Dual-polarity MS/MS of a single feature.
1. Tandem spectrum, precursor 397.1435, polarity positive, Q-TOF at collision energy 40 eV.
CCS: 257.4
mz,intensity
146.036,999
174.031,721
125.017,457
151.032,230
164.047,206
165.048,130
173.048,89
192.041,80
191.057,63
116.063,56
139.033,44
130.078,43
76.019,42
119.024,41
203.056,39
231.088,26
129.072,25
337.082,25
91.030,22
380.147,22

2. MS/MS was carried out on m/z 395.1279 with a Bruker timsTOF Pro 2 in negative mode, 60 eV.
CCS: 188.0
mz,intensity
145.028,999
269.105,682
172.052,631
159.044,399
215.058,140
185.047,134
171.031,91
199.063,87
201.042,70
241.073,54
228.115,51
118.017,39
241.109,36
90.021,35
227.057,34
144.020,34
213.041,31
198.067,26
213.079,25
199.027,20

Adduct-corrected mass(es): 396.1362 from 397.1435 as [M+H]+; 396.1352 from 395.1279 as [M-H]-.
1. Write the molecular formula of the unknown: C21H21ClN4O2
2. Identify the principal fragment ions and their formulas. from the [M+H]+ precursor, 191.057 C8H7N4O2+, 165.048 C10H10Cl+, 151.032 C9H8Cl+, 125.017 C7H6Cl+, 116.063 C9H8+
3. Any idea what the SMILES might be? O=C(c1cc2c(=O)[nH]cnc2cn1)N1CCCCCC1Cc1ccccc1Cl
